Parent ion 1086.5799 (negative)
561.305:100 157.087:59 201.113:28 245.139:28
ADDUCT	[M+HCOO]-
NEUTRAL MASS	1041.5872
FORMULA	C53H87NO19
PRECURSOR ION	C54H88NO21-
FRAGMENTS	245.139 C12H21O5-, 201.113 C10H17O4-, 157.087 C8H13O3-
CLASS	Organooxygen compounds / Carbohydrates and carbohydrate conjugates
NP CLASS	Polyketides / Macrolides
SMILES	CCC1OC(=O)CC(OC(C)=O)C(C)C(OC2OC(C)C(OC3CC(C)(O)C(OC(=O)CC(C)C)C(C)O3)C(N(C)C)C2O)C(CC=O)CC(C)C(=O)C=CC(C)=CC1COC1OC(C)C(O)C(OC)C1OC
NAME	Tylvalosin
REPORTED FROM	Streptomyces thermotolerans
INSTRUMENT	Orbitrap ID-X
COLLISION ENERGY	15% (normalized)
